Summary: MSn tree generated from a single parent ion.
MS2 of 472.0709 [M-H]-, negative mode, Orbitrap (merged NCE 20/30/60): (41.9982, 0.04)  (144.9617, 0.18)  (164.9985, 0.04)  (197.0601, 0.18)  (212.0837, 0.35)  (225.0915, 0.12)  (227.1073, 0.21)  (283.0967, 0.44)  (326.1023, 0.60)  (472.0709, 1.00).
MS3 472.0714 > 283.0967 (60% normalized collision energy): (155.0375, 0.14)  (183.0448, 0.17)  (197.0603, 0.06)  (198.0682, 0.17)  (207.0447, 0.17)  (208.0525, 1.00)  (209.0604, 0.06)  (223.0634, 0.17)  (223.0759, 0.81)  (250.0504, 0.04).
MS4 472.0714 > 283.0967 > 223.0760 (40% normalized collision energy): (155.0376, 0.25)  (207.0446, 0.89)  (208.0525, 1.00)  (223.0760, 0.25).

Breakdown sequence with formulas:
C24H20Cl2NO5- -(C7H5Cl2NO)-> C17H15O4- -(C2H4O2)-> C15H11O2-
Q: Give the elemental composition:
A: C24H21Cl2NO5
Q: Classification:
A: Carboxylic acids and derivatives / Amino acids, peptides, and analogues
Q: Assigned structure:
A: c1(-c2ccc(CC(NC(=O)c3c(Cl)cccc3Cl)C(=O)O)cc2)c(OC)cccc1OC
